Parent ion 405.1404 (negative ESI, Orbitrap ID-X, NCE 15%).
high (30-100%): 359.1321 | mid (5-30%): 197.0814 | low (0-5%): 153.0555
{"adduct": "[M+HCOO]-", "neutral_mass": "360.1420", "formula": "C16H24O9", "precursor_ion": "C17H25O11-", "fragments": "197.0814 C10H13O4-", "smiles": "CC1CCC2C(C(=O)O)=COC(OC3OC(CO)C(O)C(O)C3O)C12", "reported_from": "Argylia radiata, Nepeta cataria, among others"}
